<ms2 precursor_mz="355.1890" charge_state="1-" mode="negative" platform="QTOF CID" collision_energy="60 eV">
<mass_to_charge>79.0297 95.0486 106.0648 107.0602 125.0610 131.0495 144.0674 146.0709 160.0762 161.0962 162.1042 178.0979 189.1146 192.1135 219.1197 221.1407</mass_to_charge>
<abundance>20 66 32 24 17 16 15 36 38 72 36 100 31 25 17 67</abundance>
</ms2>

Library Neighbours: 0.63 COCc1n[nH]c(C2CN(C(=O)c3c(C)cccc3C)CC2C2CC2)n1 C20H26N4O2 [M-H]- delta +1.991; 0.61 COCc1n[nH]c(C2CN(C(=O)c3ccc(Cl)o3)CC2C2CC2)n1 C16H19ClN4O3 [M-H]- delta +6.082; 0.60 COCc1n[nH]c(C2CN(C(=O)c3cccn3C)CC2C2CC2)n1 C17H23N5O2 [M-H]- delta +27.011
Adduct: [M-H]-
Neutral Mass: 356.1961
Formula: C18H24N6O2
Fragments: 162.1042 C9H12N3-; 79.0297 C4H3N2-
Rdbe: 10
Groups: amide, methoxy, pyrrolidine, pyrimidine
Name: 5-[(3R,4R)-3-cyclopropyl-4-[3-(methoxymethyl)-1H-1,2,4-triazol-5-yl]pyrrolidine-1-carbonyl]-4-ethylpyrimidine
Smiles: CCc1ncncc1C(=O)N1CC(c2nc(COC)n[nH]2)C(C2CC2)C1
